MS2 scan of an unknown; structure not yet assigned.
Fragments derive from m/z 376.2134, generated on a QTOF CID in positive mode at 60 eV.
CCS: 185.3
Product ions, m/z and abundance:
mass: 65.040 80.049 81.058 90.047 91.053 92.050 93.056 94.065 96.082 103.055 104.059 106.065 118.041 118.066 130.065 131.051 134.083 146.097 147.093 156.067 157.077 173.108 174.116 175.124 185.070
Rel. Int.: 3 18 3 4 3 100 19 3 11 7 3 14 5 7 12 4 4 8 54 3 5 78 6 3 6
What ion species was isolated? [M+H]+
Enter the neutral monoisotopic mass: 375.2059
Which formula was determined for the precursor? C22H26N5O+
Product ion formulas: 173.108 C11H13N2+; 147.093 C9H11N2+; 146.097 C10H12N+; 130.065 C9H8N+; 106.065 C7H8N+; 96.082 C6H10N+; 92.050 C6H6N+; 80.049 C5H6N+
Assignment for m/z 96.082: C6H10N+
Determine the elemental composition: C22H25N5O
Rings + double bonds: 13
Which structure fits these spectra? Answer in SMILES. O=C(NC1CCN(Cc2ccncc2)CC1)c1ccc(Cn2ccnc2)cc1
